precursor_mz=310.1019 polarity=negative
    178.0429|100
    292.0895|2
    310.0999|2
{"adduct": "[M-H]-", "formula": "C17H17N3OS", "smiles": "Cc1sc(-c2ccn[nH]2)cc1NC(=O)CCc1ccccc1", "name": "N-[2-METHYL-5-(1H-PYRAZOL-5-YL)THIOPHEN-3-YL]-3-PHENYLPROPANAMIDE", "instrument": "Orbitrap ID-X", "collision_energy": "NCE 30%"}
